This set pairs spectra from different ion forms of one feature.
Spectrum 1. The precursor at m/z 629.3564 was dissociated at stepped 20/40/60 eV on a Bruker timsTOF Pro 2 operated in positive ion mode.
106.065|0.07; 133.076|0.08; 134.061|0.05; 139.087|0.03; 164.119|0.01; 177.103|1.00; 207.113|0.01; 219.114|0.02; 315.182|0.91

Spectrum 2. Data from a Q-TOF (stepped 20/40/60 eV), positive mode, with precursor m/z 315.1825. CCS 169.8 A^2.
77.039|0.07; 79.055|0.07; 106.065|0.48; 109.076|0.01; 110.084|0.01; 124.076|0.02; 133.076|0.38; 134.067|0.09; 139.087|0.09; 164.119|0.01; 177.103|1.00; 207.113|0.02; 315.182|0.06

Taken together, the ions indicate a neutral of 314.1746 from 629.3564 as [2M+H]+, 314.1752 from 315.1825 as [M+H]+.
1. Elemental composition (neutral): C17H22N4O2
2. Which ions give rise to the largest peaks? from the [M+H]+ precursor, 177.103 C10H13N2O+, 139.087 C7H11N2O+, 133.076 C8H9N2+, 106.065 C7H8N+, 77.039 C6H5+
3. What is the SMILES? Cc1cnc(C(=O)N2CCOCC2c2c(C)n[nH]c2C)c(C)c1
4. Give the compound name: 3-(3,5-dimethyl-1H-pyrazol-4-yl)-4-(3,5-dimethylpyridine-2-carbonyl)morpholine
